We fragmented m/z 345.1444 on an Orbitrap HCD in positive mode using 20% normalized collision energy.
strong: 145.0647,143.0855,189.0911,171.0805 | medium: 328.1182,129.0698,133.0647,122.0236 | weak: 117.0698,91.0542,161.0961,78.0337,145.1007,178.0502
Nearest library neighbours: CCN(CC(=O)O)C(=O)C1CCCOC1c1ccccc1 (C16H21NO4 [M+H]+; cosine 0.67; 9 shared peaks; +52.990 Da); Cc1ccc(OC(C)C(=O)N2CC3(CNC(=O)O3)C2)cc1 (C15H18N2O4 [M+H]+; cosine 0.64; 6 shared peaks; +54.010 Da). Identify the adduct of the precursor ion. [M+NH4]+. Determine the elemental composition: C18H17NO5. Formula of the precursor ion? C18H21N2O5+. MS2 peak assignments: 189.0911 C12H13O2+; 145.0647 C10H9O+; 143.0855 C11H11+. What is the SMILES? c1cccc([N+](=O)[O-])c1OCC1CC(Cc2ccccc2)C(=O)O1. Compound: 3BDO.
